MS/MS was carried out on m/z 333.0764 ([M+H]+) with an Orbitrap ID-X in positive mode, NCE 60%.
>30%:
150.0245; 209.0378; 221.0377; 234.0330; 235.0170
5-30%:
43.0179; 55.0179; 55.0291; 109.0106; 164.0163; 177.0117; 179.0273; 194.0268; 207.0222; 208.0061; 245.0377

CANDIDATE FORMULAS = C13H12N6O3S (-0.1 ppm), C8H15F2N4O6P (-1.8 ppm), C12H16N2O7S (+3.9 ppm), C14H14F2O7 (-4.9 ppm); 47 CHNOPSFCl formulas within 5 ppm
FORMULA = C13H12N6O3S
PRECURSOR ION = C13H13N6O3S+
FRAGMENTS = 235.0170 C10H7N2O3S+, 221.0377 C10H9N2O2S+, 209.0378 C9H9N2O2S+, 207.0222 C9H7N2O2S+, 194.0268 C9H8NO2S+, 164.0163 C8H6NOS+, 150.0245 C7H6N2S+, 55.0179 C3H3O+
GROUPS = ester, amide, methoxy, benzene ring, thiazole
SMILES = COC(=O)c1ccc2nc(NC(=O)CCn3cnnn3)sc2c1
